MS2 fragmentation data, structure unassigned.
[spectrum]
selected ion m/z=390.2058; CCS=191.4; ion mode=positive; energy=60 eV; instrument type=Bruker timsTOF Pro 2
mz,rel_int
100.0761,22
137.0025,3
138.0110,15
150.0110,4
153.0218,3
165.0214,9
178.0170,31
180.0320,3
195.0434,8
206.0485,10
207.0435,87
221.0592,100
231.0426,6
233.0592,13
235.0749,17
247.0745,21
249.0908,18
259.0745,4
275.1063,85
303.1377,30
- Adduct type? [M+H]+
- Molecule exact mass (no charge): 389.1982
- Parent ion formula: C20H29ClN5O+
- What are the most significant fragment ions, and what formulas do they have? 303.1377 C16H20ClN4+; 275.1063 C14H16ClN4+; 221.0592 C10H10ClN4+; 207.0435 C9H8ClN4+; 178.0170 C8H5ClN3+
- Give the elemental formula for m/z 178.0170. C8H5ClN3+
- From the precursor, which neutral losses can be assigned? C4H9NO (morpholine) to 303.1377
- Is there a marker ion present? 100.0761 = methylene-morpholinium
- Deduce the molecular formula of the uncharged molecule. C20H28ClN5O
- how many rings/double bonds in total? 9
- Groups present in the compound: tertiary amine; aniline nitrogen; benzene ring; piperidine; morpholine; aryl chloride
- Structure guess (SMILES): CCn1c(-c2ccccc2Cl)nnc1N1CCCC(CN2CCOCC2)C1
